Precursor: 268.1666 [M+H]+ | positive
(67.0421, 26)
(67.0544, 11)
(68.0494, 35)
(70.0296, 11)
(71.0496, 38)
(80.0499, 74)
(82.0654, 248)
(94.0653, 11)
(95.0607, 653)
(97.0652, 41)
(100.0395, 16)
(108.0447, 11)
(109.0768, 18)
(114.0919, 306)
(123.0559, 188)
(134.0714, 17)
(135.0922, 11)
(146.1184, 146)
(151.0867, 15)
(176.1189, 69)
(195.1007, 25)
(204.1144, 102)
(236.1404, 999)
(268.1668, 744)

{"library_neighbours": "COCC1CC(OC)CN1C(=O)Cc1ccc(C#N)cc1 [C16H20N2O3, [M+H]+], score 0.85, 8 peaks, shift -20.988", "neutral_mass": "267.1583", "formula": "C13H21N3O3", "groups": "amide; methoxy; pyrrolidine; pyrazole", "smiles": "COCC1CC(OC)CN1C(=O)Cc1ccnn1C", "instrument": "Bruker timsTOF Pro 2", "collision_energy": "20/40/60 eV combined", "ccs": "163.7"}
